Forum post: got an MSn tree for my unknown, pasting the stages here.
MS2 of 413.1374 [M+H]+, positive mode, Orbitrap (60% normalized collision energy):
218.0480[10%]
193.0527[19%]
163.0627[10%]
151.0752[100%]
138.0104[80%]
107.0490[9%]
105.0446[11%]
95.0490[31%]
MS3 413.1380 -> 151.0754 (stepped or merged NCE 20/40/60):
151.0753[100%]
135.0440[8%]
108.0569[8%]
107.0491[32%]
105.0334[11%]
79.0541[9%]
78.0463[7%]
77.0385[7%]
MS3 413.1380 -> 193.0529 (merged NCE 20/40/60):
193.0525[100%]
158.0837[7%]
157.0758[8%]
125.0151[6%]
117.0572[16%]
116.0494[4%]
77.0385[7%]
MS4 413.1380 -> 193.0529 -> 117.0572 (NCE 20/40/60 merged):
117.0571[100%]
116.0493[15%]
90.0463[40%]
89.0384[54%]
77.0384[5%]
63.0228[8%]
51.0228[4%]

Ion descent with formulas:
C21H22ClN4O3+ -(C12H11ClN4O)-> C9H11O2+
C21H22ClN4O3+ -(C11H12N2O3)-> C10H10ClN2+ -(C2H3ClN)-> C8H7N+
Question: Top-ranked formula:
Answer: C21H21ClN4O3
Question: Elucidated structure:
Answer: COc1ccc(CC(=O)NN=Cc2c(C)nn(-c3ccccc3)c2Cl)cc1OC
